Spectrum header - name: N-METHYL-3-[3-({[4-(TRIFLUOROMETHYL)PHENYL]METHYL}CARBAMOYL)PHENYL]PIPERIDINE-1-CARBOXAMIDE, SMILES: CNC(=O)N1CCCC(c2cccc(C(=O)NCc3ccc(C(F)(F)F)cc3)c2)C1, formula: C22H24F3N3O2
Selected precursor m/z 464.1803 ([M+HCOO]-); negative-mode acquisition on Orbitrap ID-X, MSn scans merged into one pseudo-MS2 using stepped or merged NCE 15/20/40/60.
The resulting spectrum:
41.9983	30	CNO-
44.9977	26
73.0406	29	C2H5N2O-
145.0270	46	C7H4F3-
152.0316	12	C8H4F2N-
180.0265	26	C9H4F2NO-
200.0326	75	C9H5F3NO-
332.1265	17	C19H17F3NO-
341.1467	19	C20H19F2N2O-
361.1530	93	C20H20F3N2O-
387.1322	100	C21H18F3N2O2-
418.1745	64	C22H23F3N3O2-
